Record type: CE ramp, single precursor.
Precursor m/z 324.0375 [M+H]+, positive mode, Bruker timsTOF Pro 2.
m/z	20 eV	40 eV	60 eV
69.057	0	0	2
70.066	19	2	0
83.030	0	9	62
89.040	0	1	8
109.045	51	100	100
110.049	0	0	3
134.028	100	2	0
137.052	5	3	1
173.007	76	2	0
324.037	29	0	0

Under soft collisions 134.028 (C4H8NO2S+) leads; under hard collisions 109.045 (C7H6F+) leads.
{"formula": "C11H14FNO5S2", "smiles": "Cc1cc(F)cc(S(=O)(=O)NC2CS(=O)(=O)CC2O)c1"}
